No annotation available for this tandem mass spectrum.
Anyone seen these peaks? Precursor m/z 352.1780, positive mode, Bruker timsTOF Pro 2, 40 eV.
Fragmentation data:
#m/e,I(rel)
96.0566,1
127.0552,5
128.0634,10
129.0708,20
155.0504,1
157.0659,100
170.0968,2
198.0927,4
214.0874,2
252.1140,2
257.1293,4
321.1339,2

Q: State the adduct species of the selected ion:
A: [M+H]+
Q: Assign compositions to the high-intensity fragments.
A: 257.1293 C15H17N2O2+; 157.0659 C11H9O+; 129.0708 C10H9+; 128.0634 C10H8+; 127.0552 C10H7+
Q: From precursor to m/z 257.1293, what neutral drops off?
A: C4H5N3
Q: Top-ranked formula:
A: C19H21N5O2
Q: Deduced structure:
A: CNC(=O)C1Cn2c(C)nnc2CN1C(=O)c1ccc2c(c1)CCC=C2
